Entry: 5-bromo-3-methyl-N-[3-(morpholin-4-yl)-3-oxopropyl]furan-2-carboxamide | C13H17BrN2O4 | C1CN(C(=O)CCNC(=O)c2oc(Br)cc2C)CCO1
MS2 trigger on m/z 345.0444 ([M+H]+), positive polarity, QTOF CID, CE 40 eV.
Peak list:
abundant: m/z 186.939
less abundant: m/z 88.077, 215.966
low abundance: m/z 142.087, 203.966, 257.976
CCS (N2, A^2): 173.6
